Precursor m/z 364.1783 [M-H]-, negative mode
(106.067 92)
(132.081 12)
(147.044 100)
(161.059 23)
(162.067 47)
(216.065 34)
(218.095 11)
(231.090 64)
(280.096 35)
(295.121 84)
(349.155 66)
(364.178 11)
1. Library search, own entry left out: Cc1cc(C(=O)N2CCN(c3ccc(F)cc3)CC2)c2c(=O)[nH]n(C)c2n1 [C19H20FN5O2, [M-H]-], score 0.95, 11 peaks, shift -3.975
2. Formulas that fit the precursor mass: C20H23N5O2 (+1.1 ppm), C17H24FN5O3 (-2.0 ppm), C15H23F4N5O (+4.7 ppm), C14H27F4NO5 (+8.3 ppm); 42 CHNOPSFCl formulas within 10 ppm
3. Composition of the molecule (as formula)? C20H23N5O2
4. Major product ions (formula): 349.155 C19H19N5O2-, 231.090 C11H11N4O2-, 106.067 C7H8N-
5. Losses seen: CH3 (a methyl radical) to 349.155
6. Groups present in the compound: amide; aniline nitrogen; benzene ring; pyridine; piperazine; pyrazole
7. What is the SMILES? c1c(C)nc2c(c1C(=O)N1CCN(c3cccc(C)c3)CC1)c(=O)[nH]n2C
8. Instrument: Bruker timsTOF Pro 2
9. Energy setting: 40 eV
10. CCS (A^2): 197.6
